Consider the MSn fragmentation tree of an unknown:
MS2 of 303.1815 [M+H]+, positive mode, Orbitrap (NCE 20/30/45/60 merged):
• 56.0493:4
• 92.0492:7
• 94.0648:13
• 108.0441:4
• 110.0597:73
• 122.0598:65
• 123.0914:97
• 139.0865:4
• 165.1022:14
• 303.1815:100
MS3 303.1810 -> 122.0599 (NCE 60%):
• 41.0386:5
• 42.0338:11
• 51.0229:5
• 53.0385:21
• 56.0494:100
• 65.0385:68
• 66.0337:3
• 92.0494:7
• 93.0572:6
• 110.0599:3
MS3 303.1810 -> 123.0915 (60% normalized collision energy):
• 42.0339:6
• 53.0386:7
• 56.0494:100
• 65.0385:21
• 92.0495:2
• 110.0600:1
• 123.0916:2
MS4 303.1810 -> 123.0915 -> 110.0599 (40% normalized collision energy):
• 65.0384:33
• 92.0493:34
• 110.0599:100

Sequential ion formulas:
C16H23N4O2+ -(C9H15N3O)-> C7H8NO+
C16H23N4O2+ -(C9H12N2O2)-> C7H11N2+
Provide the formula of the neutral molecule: C16H22N4O2
Structure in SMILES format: COc1ncccc1CNC(=O)CCc1c(C)nn(C)c1C
Name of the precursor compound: N-[(2-METHOXYPYRIDIN-3-YL)METHYL]-3-(1,3,5-TRIMETHYL-1H-PYRAZOL-4-YL)PROPANAMIDE
